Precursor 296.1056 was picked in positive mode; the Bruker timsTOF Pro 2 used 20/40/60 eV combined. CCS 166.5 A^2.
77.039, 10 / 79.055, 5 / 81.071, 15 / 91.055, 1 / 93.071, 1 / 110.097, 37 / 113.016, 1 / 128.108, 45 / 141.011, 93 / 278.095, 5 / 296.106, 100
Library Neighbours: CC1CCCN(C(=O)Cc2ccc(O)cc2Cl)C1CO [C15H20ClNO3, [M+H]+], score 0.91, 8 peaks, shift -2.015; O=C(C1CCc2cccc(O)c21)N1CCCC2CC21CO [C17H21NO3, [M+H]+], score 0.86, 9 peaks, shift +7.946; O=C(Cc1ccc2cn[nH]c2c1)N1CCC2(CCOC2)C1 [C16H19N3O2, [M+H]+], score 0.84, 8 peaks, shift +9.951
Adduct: [M+H]+
Candidate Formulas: C15H18ClNO3 (+2.7 ppm), C14H18NO4P (+3.3 ppm), C11H16F3N3OS (+5.8 ppm), C10H15F6NO2 (-8.0 ppm), C11H22NO4PS (-8.1 ppm); 36 CHNOPSFCl formulas within 10 ppm
Formula: C15H18ClNO3
Smiles: O=C(Cc1ccc(O)cc1Cl)N1CC2CCC(O)C2C1
